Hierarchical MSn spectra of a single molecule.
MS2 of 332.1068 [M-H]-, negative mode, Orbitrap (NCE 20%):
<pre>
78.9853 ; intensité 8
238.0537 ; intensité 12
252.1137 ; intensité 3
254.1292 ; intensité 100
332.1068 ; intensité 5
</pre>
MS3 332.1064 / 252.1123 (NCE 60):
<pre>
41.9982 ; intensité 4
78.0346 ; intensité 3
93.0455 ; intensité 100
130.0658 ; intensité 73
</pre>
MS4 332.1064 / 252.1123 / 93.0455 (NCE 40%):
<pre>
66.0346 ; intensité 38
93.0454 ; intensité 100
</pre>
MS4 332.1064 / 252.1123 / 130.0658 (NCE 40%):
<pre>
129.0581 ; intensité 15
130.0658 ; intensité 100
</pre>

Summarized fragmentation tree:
C16H18N3O3S-, minus CH4O2S gives C15H14N3O-, minus C10H9NO gives C5H5N2-
C16H18N3O3S-, minus CH4O2S gives C15H14N3O-, minus C6H6N2O gives C9H8N-
{"formula": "C16H19N3O3S", "smiles": "Cc1ccc(C)c(N(CC(=O)Nc2cccnc2)S(C)(=O)=O)c1"}
